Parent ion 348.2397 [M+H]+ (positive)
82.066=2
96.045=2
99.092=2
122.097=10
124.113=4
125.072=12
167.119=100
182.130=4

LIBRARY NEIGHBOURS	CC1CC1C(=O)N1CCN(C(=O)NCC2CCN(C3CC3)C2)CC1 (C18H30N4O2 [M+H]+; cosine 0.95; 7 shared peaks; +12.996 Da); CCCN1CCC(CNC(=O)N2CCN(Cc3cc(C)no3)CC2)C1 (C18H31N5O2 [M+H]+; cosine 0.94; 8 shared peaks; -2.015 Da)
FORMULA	C18H29N5O2
SMILES	Cc1cc(CN2CCN(C(=O)NCC3CCN(C4CC4)C3)CC2)on1
INSTRUMENT	Bruker timsTOF Pro 2
COLLISION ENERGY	40 eV
CCS	178.1
